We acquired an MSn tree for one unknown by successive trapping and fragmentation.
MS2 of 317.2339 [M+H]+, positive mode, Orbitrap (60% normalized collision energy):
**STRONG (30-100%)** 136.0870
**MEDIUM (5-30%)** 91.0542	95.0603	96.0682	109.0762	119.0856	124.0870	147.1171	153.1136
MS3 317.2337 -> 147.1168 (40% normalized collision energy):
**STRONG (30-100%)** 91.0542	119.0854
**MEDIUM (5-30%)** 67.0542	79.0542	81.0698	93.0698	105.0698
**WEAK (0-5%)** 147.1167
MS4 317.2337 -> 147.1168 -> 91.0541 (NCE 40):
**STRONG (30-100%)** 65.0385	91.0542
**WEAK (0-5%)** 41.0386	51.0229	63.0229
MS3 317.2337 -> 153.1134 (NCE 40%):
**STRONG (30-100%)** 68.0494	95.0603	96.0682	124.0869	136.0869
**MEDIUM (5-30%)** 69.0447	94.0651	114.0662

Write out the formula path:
C18H29N4O+ -(C7H14N4O)-> C11H15+ -(C4H8)-> C7H7+
C18H29N4O+ -(C11H16O)-> C7H13N4+
Formula	C18H28N4O
Smiles	Cn1nc(C2CC2)nc1CNC1(CO)C2CC3CC(C2)CC1C3
